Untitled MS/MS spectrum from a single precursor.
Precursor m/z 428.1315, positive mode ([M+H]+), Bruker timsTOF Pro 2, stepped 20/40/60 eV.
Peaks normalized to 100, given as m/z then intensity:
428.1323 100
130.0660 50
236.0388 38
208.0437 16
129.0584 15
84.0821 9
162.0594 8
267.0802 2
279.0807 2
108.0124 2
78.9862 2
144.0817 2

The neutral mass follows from [M+H]+ as 428.1315 - 1.0073 = 427.1242 Da.
formula_candidates=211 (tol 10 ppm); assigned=C18H25N3O5S2; error=+1.5 ppm; rdbe=8
Consistent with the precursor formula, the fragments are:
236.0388 C11H10NO3S+, loss of C7H16N2O2S
208.0437 C10H10NO2S+, loss of C8H16N2O3S
130.0660 C9H8N+, loss of C9H18N2O5S2
129.0584 C9H7N+, loss of C9H19N2O5S2
84.0821 C5H10N+, loss of C13H16N2O5S2; tetrahydropyridinium (piperidine type)
Fragment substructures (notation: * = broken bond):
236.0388 *Cc1coc(-c2ccc(S(C)(=O)=O)cc2)n1
84.0821 *C1CCN(*)CC1
Identified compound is 1-methanesulfonyl-N-{[2-(4-methanesulfonylphenyl)-1,3-oxazol-4-yl]methyl}-N-methylpiperidin-4-amine; C18H25N3O5S2; CN(Cc1coc(-c2ccc(S(C)(=O)=O)cc2)n1)C1CCN(S(C)(=O)=O)CC1
